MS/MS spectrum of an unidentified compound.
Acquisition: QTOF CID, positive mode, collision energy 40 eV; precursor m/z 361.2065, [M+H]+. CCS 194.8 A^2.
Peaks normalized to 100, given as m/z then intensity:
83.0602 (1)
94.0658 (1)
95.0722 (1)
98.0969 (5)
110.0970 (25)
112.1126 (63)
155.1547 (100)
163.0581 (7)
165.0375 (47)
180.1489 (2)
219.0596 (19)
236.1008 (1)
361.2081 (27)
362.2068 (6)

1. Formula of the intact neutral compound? C19H28N4OS
2. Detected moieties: tertiary amine; piperidine; thiophene
3. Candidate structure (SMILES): CN1CCCC(CN(C)Cc2nnc(-c3cc4c(s3)CCCC4)o2)C1
